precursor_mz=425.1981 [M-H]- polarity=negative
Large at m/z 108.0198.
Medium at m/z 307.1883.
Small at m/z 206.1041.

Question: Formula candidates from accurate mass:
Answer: C18H30N6O4S (+1.1 ppm), C21H26F4N4O (+2.6 ppm), C23H27FN4O3 (-3.1 ppm); 120 CHNOPSFCl formulas within 10 ppm
Question: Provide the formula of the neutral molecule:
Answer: C18H30N6O4S
Question: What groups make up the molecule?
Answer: amide; sulfone; tertiary amine; urea; piperazine; pyrazole
Question: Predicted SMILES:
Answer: CCN(CC)C(=O)CN1CCN(C(=O)Nc2ccnn2C2CCS(=O)(=O)C2)CC1
Question: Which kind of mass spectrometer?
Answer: Bruker timsTOF Pro 2
Question: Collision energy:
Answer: 40 eV
Question: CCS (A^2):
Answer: 222.5
